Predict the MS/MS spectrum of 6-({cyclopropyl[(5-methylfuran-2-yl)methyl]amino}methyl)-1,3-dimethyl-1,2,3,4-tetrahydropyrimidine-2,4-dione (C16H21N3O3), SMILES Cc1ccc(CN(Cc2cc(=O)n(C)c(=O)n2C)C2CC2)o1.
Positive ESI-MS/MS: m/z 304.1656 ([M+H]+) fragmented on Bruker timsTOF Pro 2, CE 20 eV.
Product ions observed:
strong (>30%): 95.0495 222.1242 304.1660
medium (5-30%): 122.0606 139.0869 210.1239
weak (<5%): 150.0916 151.0979 153.0666 164.1075 234.1240 246.1234 286.1560
